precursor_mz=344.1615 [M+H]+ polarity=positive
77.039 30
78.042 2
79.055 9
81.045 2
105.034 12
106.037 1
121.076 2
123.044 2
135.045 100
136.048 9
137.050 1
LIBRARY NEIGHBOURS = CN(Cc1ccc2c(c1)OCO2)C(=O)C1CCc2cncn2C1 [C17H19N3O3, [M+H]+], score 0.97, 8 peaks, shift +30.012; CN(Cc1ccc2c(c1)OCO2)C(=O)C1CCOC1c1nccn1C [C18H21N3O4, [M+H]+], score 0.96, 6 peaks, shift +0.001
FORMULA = C18H21N3O4
FRAGMENTS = 135.045 C8H7O2+, 105.034 C7H5O+, 77.039 C6H5+
DIAGNOSTIC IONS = 135.045 = methylenedioxybenzyl or methoxybenzoyl, 77.039 = phenyl
RDBE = 10
SMILES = CN(Cc1ccc2c(c1)OCO2)C(=O)C1CCCOC1c1cn[nH]c1
INSTRUMENT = Bruker timsTOF Pro 2
COLLISION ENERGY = 60 eV
CCS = 175.7
